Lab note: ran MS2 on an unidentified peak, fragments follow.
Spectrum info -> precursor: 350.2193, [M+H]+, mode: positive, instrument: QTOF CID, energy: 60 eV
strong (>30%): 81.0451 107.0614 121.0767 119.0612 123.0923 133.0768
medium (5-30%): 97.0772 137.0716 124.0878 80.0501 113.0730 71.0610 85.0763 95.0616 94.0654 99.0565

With [M+H]+ as the ion type, we get M = 350.2193 - 1.0073 = 349.2120.
Accurate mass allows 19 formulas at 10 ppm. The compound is C17H27N5O3 (+1.8 ppm, 7 rings plus double bonds).
My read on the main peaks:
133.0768 C8H9N2+, loss of C9H19N3O3
123.0923 C7H11N2+, loss of C10H17N3O3
121.0767 C7H9N2+, loss of C10H19N3O3
119.0612 C7H7N2+, loss of C10H21N3O3
107.0614 C6H7N2+, loss of C11H21N3O3
97.0772 C5H9N2+, loss of C12H19N3O3
81.0451 C4H5N2+, loss of C13H23N3O3
Fragment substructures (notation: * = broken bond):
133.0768 *CC(*)c1cnn(C(C)C)c1
123.0923 *C(*)c1cnn(C(C)C)c1
121.0767 *C(*)c1cnn(C(C)C)c1
119.0612 *C(*)c1cnn(C(C)C)c1
Conclusion: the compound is CC(C)n1cc(C2CN(CC(=O)N3CCNC(=O)C3)CC2CO)cn1, formula C17H27N5O3.
